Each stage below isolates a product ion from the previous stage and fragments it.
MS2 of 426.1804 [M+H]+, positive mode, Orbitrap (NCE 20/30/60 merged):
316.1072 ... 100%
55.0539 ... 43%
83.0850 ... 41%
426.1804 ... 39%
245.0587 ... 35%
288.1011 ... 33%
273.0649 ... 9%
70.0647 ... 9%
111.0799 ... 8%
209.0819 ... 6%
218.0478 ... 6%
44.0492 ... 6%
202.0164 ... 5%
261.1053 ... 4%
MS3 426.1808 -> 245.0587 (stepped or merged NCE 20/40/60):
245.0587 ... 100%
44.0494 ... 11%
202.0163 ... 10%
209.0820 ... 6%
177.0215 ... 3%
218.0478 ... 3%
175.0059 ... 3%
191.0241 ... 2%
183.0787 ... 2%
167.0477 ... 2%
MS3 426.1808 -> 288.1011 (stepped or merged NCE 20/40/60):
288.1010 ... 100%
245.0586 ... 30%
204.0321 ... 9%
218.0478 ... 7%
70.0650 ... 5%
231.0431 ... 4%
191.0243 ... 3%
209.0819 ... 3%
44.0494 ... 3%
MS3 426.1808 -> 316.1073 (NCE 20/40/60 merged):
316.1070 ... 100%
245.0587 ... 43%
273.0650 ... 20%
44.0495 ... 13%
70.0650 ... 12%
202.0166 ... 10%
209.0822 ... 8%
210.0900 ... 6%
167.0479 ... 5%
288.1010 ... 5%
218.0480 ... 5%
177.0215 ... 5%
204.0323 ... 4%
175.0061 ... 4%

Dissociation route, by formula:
C21H25ClN7O+ -(C7H10O)-> C14H15ClN7+
Formula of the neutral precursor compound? C21H24ClN7O. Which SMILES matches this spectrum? O=C(CC1CCCC1)N1CCN(c2ncnc3c2nnn3-c2ccc(Cl)cc2)CC1.
